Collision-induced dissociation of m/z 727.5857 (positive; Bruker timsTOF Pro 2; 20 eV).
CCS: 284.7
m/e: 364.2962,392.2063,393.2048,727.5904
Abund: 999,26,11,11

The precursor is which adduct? [2M+H]+. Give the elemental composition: C21H37N3O2.
